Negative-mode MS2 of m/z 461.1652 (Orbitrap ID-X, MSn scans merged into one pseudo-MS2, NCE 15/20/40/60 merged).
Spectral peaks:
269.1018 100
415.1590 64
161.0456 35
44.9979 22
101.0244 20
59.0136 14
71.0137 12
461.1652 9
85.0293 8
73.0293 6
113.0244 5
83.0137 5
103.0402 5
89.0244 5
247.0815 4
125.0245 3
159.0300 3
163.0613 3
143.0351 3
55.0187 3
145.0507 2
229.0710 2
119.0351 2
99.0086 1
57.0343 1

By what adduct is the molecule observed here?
[M+HCOO]-
If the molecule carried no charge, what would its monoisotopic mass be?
416.1682
Which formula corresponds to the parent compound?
C19H28O10
Which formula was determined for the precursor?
C20H29O12-
Identify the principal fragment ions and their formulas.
415.1590 C19H27O10-; 269.1018 C13H17O6-; 161.0456 C6H9O5-; 101.0244 C4H5O3-; 44.9979 CHO2-
Telltale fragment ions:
113.0244 = hexuronic-acid or hexose ring fragment; 59.0136 = acetate or sugar cross-ring ion
What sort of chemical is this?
Carbohydrates and carbohydrate conjugates
Anyone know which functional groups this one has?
alcohol; glycoside; benzene ring
Report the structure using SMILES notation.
CC1OC(OCC2OC(OCc3ccccc3)C(O)C(O)C2O)C(O)C(O)C1O
Give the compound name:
hydrangeifolin I
